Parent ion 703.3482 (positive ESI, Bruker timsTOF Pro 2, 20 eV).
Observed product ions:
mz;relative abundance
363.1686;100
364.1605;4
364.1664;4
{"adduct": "[2M+Na]+", "formula": "C20H24N2O3"}
